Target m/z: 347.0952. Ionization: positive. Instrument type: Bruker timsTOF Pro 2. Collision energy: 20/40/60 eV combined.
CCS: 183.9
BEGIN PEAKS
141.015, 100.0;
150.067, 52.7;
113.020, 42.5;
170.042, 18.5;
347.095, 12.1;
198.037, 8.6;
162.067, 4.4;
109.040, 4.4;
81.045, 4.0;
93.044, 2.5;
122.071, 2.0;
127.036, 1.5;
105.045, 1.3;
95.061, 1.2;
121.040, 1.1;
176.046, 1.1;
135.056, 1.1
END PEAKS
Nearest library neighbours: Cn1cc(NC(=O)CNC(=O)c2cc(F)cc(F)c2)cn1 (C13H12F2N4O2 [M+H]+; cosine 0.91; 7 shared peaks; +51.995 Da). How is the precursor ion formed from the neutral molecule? [M+H]+. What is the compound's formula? C16H12F2N4O3. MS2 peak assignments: 198.037 C9H6F2NO2+, 170.042 C8H6F2NO+, 162.067 C8H8N3O+, 141.015 C7H3F2O+, 113.020 C6H3F2+. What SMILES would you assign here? C(=O)(NCC(=O)Nc1cnc2onc(C)c2c1)c1cc(F)cc(F)c1.
